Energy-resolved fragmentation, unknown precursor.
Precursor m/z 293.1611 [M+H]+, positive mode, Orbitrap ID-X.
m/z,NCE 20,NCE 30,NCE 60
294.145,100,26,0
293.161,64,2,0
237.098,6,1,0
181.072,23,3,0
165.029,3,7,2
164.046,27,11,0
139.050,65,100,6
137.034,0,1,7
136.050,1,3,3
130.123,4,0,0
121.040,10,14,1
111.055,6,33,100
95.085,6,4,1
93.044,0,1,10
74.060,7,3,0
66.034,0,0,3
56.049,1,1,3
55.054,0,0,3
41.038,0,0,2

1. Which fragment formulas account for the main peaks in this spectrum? 181.072 C7H9N4O2+, 164.046 C7H6N3O2+, 121.040 C6H5N2O+, 111.055 C5H7N2O+, 93.044 C5H5N2+
2. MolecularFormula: C14H20N4O3
3. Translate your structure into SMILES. c1cc(C(N)=O)ncc1NC(=O)NC1CCOC(C)(C)C1
